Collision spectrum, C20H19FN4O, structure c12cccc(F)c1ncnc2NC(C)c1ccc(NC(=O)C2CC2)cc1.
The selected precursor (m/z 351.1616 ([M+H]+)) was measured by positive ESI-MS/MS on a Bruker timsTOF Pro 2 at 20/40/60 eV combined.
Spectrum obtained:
#m/z (Th)	Rel. Int. (%)
69.034	3
103.055	4
120.082	100
147.037	6
164.063	60
188.108	65
